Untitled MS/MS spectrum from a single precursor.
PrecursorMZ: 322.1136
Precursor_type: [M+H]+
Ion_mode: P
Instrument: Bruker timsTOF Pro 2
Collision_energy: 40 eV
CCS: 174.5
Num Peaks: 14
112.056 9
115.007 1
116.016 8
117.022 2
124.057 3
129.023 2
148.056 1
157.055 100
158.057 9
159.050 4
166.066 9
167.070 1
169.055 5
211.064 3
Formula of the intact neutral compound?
C14H16FN5OS
Proposed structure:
Nc1nnc(SCCC(=O)Nc2cccc(F)c2)n1C1CC1
Name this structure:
3-[(5-amino-4-cyclopropyl-4H-1,2,4-triazol-3-yl)sulfanyl]-N-(3-fluorophenyl)propanamide
